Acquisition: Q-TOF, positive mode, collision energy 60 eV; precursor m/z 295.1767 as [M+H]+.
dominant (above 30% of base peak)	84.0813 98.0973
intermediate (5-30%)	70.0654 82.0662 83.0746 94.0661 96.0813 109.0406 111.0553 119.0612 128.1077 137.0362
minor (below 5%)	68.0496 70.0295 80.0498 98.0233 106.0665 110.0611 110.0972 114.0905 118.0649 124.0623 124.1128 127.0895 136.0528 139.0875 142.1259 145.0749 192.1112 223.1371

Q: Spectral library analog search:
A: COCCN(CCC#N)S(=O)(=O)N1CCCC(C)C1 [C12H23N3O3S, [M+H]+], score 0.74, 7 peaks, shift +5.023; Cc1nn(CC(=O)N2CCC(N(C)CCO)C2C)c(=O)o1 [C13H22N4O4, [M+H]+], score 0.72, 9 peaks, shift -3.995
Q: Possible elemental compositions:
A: C14H22N4O3 (+0.8 ppm), C14H25ClF2N2 (+6.8 ppm), C10H18N10O (+9.9 ppm); 15 CHNOPSFCl formulas within 10 ppm
Q: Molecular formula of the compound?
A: C14H22N4O3
Q: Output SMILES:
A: COc1cc(C(=O)NCC2CCCN2CCCO)ncn1
